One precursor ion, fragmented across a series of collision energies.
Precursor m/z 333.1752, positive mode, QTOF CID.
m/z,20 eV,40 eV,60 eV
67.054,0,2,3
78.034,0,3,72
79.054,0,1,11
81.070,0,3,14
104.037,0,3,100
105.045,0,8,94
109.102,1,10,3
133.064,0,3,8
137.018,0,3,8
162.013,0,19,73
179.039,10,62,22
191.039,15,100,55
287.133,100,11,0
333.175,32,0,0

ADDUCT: [M+H]+
FORMULA: C17H24N4OS
SMILES: CCOC(CCNc1nnc(-c2ccccn2)s1)C1CCCC1
